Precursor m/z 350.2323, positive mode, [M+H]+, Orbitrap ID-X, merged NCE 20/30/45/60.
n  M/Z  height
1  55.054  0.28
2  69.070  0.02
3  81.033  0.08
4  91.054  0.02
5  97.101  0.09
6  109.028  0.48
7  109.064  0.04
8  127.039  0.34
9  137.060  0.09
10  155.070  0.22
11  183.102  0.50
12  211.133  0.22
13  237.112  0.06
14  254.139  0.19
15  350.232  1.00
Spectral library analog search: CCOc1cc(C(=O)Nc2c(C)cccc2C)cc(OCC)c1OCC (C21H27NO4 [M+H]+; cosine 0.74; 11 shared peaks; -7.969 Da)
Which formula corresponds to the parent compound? C20H31NO4
What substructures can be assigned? amide; benzene ring
Enter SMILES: c1(OCC)cc(C(=O)NC2CCCCC2C)cc(OCC)c1OCC
Name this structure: 3,4,5-triethoxy-N-(2-methylcyclohexyl)benzamide
